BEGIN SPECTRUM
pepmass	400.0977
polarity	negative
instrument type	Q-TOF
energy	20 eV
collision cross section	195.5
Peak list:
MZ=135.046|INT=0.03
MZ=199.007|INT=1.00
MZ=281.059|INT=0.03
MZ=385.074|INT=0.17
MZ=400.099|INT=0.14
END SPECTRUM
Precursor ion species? [M-H]-. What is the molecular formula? C19H19N3O5S. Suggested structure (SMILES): COC(=O)c1cccc(S(=O)(=O)Nc2c(C)n(C)n(-c3ccccc3)c2=O)c1.
